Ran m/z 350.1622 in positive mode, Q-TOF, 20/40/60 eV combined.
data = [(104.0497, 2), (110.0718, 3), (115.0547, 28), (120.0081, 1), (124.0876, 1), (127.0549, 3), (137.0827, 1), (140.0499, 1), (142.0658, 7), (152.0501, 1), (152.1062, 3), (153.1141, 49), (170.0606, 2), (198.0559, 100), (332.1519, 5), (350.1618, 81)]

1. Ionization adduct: [M+H]+
2. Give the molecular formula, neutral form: C19H19N5O2
3. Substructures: amide, benzene ring, pyridine
4. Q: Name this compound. 3-{3-ethyl-5H,6H,7H,8H-[1,2,4]triazolo[4,3-a]pyrazine-7-carbonyl}-6-phenyl-1,2-dihydropyridin-2-one
5. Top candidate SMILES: CCc1nnc2n1CCN(C(=O)c1ccc(-c3ccccc3)[nH]c1=O)C2
